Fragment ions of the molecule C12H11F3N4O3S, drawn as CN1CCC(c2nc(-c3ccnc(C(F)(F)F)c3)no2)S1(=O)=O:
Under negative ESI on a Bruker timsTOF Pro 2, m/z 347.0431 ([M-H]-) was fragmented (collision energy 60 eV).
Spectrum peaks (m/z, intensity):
strong (>30%): 186.0288 [C7H3F3N3-]
medium (5-30%): 64.9703 [HO2S-] 108.0319 [C5H4N2O-] 153.9800 171.0200 213.0290 [C9H4F3N2O-] 240.0391 [C10H5F3N3O-]
Collision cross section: 174.2
